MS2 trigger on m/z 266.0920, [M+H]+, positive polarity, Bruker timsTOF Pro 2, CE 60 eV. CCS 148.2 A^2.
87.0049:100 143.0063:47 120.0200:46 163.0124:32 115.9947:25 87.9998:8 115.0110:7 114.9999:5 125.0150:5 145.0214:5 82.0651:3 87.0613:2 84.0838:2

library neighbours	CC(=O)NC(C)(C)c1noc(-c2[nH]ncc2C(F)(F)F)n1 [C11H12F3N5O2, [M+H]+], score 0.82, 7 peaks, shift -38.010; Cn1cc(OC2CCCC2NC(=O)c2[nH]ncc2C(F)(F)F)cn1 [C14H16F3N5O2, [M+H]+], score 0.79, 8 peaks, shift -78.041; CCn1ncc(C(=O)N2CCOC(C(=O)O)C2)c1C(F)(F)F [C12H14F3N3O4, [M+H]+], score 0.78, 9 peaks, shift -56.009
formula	C10H11F4N3O
groups	amide; piperidine; pyrazole; trifluoromethyl
smiles	O=C(c1[nH]ncc1C(F)(F)F)N1CCC(F)CC1
